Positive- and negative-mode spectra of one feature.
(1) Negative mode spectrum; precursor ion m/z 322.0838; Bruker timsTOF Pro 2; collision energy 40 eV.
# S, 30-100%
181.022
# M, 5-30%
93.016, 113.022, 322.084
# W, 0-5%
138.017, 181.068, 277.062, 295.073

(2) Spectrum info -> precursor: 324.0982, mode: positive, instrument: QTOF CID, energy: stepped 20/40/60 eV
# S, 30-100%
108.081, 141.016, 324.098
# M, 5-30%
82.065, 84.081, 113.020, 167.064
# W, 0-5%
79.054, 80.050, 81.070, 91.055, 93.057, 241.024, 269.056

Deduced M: 323.0911 from 322.0838 as [M-H]-; 323.0909 from 324.0982 as [M+H]+.
{"formula": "C15H15F2N3OS", "fragments": "from the [M+H]+ precursor, 167.064 C8H11N2S+, 141.016 C7H3F2O+, 113.020 C6H3F2+, 84.081 C5H10N+, 82.065 C5H8N+", "smiles": "O=C(Nc1ncc(C2CCNCC2)s1)c1cc(F)cc(F)c1"}
